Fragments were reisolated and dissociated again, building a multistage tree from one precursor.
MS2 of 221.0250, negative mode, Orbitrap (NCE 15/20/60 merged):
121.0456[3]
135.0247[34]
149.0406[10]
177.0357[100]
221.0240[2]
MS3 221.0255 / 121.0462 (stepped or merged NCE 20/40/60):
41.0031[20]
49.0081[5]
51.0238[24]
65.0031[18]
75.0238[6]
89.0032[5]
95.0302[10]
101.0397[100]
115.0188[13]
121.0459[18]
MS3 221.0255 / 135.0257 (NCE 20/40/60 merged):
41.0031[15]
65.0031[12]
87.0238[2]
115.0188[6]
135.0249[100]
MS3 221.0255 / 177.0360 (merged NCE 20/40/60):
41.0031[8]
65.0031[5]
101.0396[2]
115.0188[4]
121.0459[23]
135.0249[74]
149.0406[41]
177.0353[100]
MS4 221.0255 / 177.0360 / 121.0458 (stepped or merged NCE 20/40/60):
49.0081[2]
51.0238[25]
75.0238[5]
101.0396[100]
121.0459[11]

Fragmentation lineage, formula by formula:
C11H6FO4-, minus C3O4 gives C8H6F-
C11H6FO4-, minus C3H2O3 gives C8H4FO-
C11H6FO4-, minus CO2 gives C10H6FO2-, minus C2O2 gives C8H6F-
Adduct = [M-H]-
Formula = C11H7FO4
Smiles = Cc1c(C(=O)O)c(=O)oc2cc(F)ccc12
Name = 7-fluoro-4-methyl-2-oxo-2H-chromene-3-carboxylic acid
